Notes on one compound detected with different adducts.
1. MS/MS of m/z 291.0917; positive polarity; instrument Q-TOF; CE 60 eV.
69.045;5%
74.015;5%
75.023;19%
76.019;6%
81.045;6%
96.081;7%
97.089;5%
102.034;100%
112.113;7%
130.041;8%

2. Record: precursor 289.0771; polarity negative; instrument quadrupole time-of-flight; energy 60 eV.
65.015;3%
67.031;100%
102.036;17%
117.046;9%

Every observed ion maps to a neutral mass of 290.0844 from 291.0917 as [M+H]+, 290.0844 from 289.0771 as [M-H]-.
{"formula": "C13H14N4O2S", "fragments": "from the [M-H]- precursor, 102.036 C7H4N-, 67.031 C3H3N2-", "smiles": "CC(Cn1cccn1)NS(=O)(=O)c1cccc(C#N)c1", "name": "3-cyano-N-[1-(1H-pyrazol-1-yl)propan-2-yl]benzene-1-sulfonamide"}
